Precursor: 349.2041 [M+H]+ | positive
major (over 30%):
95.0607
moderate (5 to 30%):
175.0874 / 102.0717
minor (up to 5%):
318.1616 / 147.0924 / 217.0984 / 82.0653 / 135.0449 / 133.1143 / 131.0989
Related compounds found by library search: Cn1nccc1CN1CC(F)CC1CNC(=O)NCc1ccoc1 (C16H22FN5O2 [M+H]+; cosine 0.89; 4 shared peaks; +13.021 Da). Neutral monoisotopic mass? 348.1962. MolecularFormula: C18H25FN4O2. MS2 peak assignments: 318.1616 C17H21FN3O2+; 102.0717 C5H9FN+; 95.0607 C5H7N2+. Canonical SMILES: CN(CC1CC(F)CN1Cc1ccnn1C)C(=O)CCc1ccoc1. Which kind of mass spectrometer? Bruker timsTOF Pro 2. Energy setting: 40 eV. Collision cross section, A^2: 177.2.
